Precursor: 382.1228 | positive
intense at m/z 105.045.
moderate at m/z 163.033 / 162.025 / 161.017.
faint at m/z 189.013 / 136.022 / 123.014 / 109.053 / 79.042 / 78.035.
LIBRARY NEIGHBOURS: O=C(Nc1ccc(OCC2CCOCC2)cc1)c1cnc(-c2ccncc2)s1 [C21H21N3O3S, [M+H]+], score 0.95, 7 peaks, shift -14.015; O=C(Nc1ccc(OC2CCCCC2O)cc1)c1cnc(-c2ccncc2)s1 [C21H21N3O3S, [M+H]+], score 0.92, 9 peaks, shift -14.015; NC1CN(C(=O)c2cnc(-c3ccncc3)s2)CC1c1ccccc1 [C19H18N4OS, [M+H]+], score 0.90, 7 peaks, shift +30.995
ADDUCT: [M+H]+
NEUTRAL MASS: 381.1147
FORMULA: C20H19N3O3S
FRAGMENTS: 163.033 C8H7N2S+, 162.025 C8H6N2S+, 161.017 C8H5N2S+
SMILES: O=C(Nc1ccc(OCC2CCCO2)cc1)c1cnc(-c2ccncc2)s1
INSTRUMENT: Bruker timsTOF Pro 2
COLLISION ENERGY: 60 eV
CCS: 204.0
